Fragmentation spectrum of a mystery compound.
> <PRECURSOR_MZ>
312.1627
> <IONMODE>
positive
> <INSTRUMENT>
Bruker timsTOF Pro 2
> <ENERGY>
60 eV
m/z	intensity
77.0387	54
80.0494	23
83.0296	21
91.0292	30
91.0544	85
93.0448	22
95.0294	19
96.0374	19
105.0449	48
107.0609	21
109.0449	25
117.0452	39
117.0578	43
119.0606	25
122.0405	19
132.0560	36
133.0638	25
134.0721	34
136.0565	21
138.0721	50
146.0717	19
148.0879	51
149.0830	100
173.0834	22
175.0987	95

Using [M+H]+, the arithmetic 312.1627 - 1.0073 gives 311.1554 Da for M.
Against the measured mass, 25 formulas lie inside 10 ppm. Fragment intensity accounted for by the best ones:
C14H19F2N5O -1.1 ppm, 100%
C17H18FN5 +2.6 ppm, 100%
C16H23ClFN3 -3.3 ppm, 89%
C14H22FN5S -8.3 ppm, 100%
C12H21N7OS +8.3 ppm, 82%
Rather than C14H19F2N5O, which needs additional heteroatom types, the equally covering C17H18FN5 is selected (+2.6 ppm, RDBE 11).
Identify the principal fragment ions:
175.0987 C9H11N4+, loss of C8H8FN
149.0830 C7H9N4+, loss of C10H10FN
148.0879 C8H10N3+, loss of C9H9FN2
138.0721 C8H9FN+, loss of C9H10N4
134.0721 C7H8N3+, loss of C10H11FN2
132.0560 C7H6N3+, loss of C10H13FN2
117.0452 C7H5N2+, loss of C10H14FN3
105.0449 C6H5N2+, loss of C11H14FN3
77.0387 C6H5+, loss of C11H14FN5; phenyl
For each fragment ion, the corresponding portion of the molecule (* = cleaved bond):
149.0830 *N(*)c1nnc(C)c(C)c1C#N
134.0721 *c1nnc(C)c(C)c1C#N
132.0560 *c1nnc(C)c(C)c1C#N
105.0449 *c1nnc(C)c(C)c1*
Conclusion: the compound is Cc1nnc(N2CCN(c3ccccc3F)CC2)c(C#N)c1C, formula C17H18FN5.
